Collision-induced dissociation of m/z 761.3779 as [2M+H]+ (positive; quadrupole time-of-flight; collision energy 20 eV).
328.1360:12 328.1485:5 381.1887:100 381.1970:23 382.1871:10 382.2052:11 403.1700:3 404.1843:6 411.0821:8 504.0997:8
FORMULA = C21H24N4O3
